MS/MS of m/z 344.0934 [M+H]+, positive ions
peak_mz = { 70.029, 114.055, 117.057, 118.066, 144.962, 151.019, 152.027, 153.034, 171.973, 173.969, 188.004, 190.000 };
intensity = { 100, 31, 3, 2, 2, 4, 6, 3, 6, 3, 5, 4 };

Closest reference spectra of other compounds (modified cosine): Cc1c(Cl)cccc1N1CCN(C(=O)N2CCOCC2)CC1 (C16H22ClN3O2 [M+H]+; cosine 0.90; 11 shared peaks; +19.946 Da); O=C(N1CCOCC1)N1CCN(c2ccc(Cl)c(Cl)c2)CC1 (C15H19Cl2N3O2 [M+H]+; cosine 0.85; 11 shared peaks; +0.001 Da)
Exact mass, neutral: 343.0854
Candidate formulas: C15H19Cl2N3O2 (+2.0 ppm), C16H16F3NO2S (+2.2 ppm), C11H15Cl2N9 (+9.8 ppm); 90 CHNOPSFCl formulas within 10 ppm
Formula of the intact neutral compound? C15H19Cl2N3O2
Rings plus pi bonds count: 7
Substructure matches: aniline nitrogen, urea, benzene ring, piperazine, morpholine, aryl chloride
Identify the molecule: 4-[4-(2,5-dichlorophenyl)piperazine-1-carbonyl]morpholine
Predicted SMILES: O=C(N1CCOCC1)N1CCN(c2cc(Cl)ccc2Cl)CC1
Which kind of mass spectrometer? Bruker timsTOF Pro 2
Collision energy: 60 eV
Collision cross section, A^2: 175.8
